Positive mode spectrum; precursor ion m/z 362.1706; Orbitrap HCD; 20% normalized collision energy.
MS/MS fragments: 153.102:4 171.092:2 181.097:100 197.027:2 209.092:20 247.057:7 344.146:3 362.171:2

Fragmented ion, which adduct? [M+H]+. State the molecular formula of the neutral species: C18H23N3O5. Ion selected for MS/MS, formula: C18H24N3O5+. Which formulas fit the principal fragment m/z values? 209.092 C10H13N2O3+; 181.097 C9H13N2O2+; 153.102 C8H13N2O+. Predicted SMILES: COc1ccc(NC(=O)C(C)N2C(=O)NC3(CCCC3)C2=O)cc1OC.
